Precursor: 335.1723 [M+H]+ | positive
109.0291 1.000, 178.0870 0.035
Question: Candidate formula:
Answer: C16H22N4O4
Question: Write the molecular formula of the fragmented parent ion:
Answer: C16H23N4O4+
Question: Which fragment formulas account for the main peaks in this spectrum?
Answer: 178.0870 C10H12NO2+, 109.0291 C6H5O2+
Question: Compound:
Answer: N-(1-{[3-(methoxymethyl)-1,2,4-oxadiazol-5-yl]methyl}piperidin-4-yl)-2-methylfuran-3-carboxamide
Question: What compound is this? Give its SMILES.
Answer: c1coc(C)c1C(=O)NC1CCN(Cc2nc(COC)no2)CC1
Question: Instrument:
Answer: Bruker timsTOF Pro 2
Question: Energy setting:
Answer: 60 eV
